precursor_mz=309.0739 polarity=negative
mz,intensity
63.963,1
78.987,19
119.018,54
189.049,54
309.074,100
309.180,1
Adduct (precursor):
[M-H]-
Possible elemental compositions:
C14H18N2O2S2 (+0.7 ppm), C13H18Cl2F2N2 (-1.1 ppm), C10H18ClF3O5 (+5.5 ppm); 69 CHNOPSFCl formulas within 10 ppm
Write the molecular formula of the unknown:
C14H18N2O2S2
Main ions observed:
189.049 C10H9N2S-; 119.018 C4H7O2S-; 78.987 CH3O2S-
Inferred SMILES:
c1cc(C)cc2nc(NC(C)C3(S(C)(=O)=O)CC3)sc12
Which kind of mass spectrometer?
Bruker timsTOF Pro 2
Collision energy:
20 eV
CCS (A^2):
171.9
